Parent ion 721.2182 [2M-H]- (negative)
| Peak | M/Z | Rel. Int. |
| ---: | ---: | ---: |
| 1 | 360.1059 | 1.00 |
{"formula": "C19H17F2NO4", "instrument": "Bruker timsTOF Pro 2", "collision_energy": "20 eV", "ccs": "256.3"}
